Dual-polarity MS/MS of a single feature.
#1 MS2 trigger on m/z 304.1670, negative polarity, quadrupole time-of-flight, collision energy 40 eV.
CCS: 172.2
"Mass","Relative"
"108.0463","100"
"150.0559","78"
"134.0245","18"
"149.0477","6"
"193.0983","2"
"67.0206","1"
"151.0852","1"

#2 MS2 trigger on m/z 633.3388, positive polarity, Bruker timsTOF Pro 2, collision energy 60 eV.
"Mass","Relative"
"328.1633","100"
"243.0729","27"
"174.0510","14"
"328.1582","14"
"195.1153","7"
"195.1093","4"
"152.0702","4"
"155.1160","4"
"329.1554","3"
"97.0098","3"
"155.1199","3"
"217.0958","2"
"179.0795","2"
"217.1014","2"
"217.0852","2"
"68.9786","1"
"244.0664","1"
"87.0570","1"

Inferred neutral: 305.1743 from 304.1670 as [M-H]-; 305.1748 from 633.3388 as [2M+Na]+
Q: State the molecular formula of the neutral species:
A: C16H23N3O3
Q: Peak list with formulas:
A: from the [M-H]- precursor, 150.0559 C8H8NO2-; 149.0477 C8H7NO2-; 134.0245 C7H4NO2-; 108.0463 C6H6NO-
Q: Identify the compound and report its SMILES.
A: CC(=O)Nc1cccc(OCCNC(=O)NC2CCCC2)c1
